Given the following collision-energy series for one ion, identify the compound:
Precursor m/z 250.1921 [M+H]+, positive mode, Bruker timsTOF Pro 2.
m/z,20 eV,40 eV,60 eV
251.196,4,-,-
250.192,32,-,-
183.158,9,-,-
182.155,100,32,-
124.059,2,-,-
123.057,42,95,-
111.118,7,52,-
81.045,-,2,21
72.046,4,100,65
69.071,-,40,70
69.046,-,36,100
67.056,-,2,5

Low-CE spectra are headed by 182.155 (C11H20NO+); high-CE spectra are headed by 69.046 (C3H5N2+).
Question: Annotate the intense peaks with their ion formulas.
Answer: 182.155 C11H20NO+, 123.057 C6H7N2O+, 111.118 C8H15+, 81.045 C4H5N2+, 72.046 C3H6NO+, 69.071 C5H9+, 69.046 C3H5N2+
Question: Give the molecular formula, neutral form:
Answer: C14H23N3O
Question: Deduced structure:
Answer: n1cccn1CCC(=O)NC1CCCC(C)C1C
